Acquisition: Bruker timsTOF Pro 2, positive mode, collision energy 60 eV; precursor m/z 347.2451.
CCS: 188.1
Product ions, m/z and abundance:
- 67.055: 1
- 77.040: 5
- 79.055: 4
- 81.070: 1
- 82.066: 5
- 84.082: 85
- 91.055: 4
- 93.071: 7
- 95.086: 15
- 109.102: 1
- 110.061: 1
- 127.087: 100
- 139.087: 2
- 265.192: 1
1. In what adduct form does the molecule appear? [M+H]+
2. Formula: C19H30N4O2
3. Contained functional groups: urea, pyrrolidine, imidazole
4. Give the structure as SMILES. Cc1nccn1CC1CCCN1C(=O)NC1CCCC12CCOCC2
